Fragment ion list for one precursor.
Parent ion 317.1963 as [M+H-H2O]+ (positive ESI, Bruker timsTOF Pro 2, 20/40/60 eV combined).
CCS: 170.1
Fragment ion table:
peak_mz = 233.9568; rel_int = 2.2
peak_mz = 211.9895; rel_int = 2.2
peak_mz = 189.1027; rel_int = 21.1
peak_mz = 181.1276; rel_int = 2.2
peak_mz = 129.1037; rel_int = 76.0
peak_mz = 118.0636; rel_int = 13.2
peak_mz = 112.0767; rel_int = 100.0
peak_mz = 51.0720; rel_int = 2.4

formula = C17H26N4O3
smiles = CC(C)n1cc(CNC(=O)C23CCCCC2NCC3)c(=O)[nH]c1=O
